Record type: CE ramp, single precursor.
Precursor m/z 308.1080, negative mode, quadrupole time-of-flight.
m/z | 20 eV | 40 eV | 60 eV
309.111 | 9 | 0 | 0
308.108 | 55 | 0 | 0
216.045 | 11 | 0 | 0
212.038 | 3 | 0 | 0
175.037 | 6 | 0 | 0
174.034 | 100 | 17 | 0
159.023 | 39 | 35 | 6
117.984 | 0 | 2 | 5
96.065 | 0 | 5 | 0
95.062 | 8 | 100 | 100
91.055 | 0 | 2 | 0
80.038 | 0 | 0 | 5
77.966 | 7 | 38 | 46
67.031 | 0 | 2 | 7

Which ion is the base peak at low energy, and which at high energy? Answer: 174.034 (C5H8N3O2S-) and 95.062 (C5H7N2-), respectively.
- Which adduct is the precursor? [M-H]-
- Elemental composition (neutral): C14H19N3O3S
- Elucidated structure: C(C)n1cc(S(=O)(=O)NC(CO)Cc2ccccc2)cn1
